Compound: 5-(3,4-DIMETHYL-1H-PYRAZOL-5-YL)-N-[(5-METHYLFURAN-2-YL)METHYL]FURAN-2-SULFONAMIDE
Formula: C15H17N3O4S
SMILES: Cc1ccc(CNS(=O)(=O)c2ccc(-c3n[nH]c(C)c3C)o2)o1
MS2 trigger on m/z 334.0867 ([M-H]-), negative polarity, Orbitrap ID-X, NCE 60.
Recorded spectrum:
64.9697 = 100 (HO2S-) / 63.9618 = 62 (O2S-) / 119.0608 = 19 (C7H7N2-) / 131.0607 = 16 (C8H7N2-) / 161.0711 = 16 (C9H9N2O-) / 79.0296 = 12 (C4H3N2-) / 174.0220 = 10 (C6H8NO3S-) / 120.0448 = 8
